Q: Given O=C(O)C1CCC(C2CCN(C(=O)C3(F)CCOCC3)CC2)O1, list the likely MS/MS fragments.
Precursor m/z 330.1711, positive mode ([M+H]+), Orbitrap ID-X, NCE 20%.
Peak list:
pico 212.1282 intens. 100 <C11H18NO3+>
pico 330.1712 intens. 88 <C16H25FNO5+>
pico 280.1546 intens. 74 <C15H22NO4+>
pico 310.1650 intens. 72 <C16H24NO5+>
pico 149.0596 intens. 6 <C9H9O2+>
pico 198.1127 intens. 3 <C10H16NO3+>
pico 284.1659 intens. 2 <C15H23FNO3+>
